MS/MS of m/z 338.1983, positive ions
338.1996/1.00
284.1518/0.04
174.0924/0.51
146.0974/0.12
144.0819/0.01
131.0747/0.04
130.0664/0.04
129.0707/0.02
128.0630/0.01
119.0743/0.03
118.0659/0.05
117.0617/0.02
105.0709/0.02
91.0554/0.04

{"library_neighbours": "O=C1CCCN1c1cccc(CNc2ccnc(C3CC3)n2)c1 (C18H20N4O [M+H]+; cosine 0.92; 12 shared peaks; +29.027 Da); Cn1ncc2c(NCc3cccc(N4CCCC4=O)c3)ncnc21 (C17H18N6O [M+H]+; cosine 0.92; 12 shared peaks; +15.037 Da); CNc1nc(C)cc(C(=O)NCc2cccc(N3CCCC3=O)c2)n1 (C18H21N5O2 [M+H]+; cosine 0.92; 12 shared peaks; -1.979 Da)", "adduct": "[M+H]+", "neutral_mass": "337.1903", "formula": "C19H23N5O", "fragments": "284.1518 C15H18N5O+, 174.0924 C11H12NO+, 146.0974 C10H12N+, 131.0747 C9H9N+, 130.0664 C9H8N+, 119.0743 C8H9N+, 118.0659 C8H8N+, 91.0554 C7H7+", "smiles": "C1CCN(c2cccc(CNc3cc(NCC4CC4)ncn3)c2)C1=O", "instrument": "Bruker timsTOF Pro 2", "collision_energy": "stepped 20/40/60 eV", "ccs": "180.3"}
